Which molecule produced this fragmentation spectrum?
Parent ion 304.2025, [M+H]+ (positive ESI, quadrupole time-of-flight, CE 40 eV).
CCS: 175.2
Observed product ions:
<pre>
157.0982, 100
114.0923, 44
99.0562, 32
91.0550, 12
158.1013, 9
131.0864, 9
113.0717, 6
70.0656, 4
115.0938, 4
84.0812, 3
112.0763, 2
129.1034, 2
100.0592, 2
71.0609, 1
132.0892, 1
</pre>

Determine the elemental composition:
C17H25N3O2
Please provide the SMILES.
CC1CN(C(=O)NCCN2CCOCC2)C1c1ccccc1
Identify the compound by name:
3-methyl-N-[2-(morpholin-4-yl)ethyl]-2-phenylazetidine-1-carboxamide
